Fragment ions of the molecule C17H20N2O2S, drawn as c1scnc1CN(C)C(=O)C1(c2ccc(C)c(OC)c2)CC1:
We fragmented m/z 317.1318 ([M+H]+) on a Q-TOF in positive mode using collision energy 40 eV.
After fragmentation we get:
91.055;10
105.070;42
121.065;9
128.063;5
129.070;11
130.078;5
131.050;8
131.086;17
133.102;7
145.065;4
146.073;49
161.097;100
Collision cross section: 175.6
